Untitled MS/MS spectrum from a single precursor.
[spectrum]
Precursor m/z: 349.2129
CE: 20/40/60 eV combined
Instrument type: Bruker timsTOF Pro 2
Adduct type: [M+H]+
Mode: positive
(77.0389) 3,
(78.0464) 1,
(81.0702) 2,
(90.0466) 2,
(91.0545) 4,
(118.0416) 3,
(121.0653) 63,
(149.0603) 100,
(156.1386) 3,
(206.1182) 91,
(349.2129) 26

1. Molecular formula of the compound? C19H28N2O4
2. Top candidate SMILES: COC(=O)c1ccc(CNC(C)(C)C(=O)NC2CCC(O)CC2)cc1
3. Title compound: methyl 4-[({1-[(4-hydroxycyclohexyl)carbamoyl]-1-methylethyl}amino)methyl]benzoate
